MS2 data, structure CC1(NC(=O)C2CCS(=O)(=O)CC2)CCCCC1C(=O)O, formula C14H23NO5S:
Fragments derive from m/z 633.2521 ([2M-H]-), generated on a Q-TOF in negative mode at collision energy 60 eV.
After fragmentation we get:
112.0767;3, 156.1029;21, 176.0383;11, 316.1232;100
CCS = 265.8
